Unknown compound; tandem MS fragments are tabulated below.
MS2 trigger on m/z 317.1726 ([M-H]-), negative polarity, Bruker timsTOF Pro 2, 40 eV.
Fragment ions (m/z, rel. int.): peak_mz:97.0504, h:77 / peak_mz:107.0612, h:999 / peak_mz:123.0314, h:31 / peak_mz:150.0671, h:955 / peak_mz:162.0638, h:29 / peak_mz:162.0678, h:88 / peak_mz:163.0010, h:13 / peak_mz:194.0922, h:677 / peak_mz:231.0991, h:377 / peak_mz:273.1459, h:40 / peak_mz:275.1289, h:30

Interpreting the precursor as [M-H]- gives M = 317.1726 + 1.0073, i.e. 318.1799 Da.
Taking C15H22N6O2 from the 22 candidates at 10 ppm (-1.7 ppm error, RDBE 8).
Fragment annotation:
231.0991 C10H11N6O-, loss of C5H10O
194.0922 C9H12N3O2-, loss of C6H9N3
162.0678 C8H8N3O-, loss of C7H13N3O
150.0671 C7H8N3O-, loss of C8H13N3O
107.0612 C6H7N2-, loss of C9H14N4O2
Proposed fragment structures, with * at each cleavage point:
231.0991 *c1[nH]nc(C(=O)NCc2nncn2C(C)C)c1*
194.0922 *NC(=O)c1n[nH]c2c1CC(C)OC2C
Answer: C15H22N6O2, CC1Cc2c(C(=O)NCc3nncn3C(C)C)n[nH]c2C(C)O1
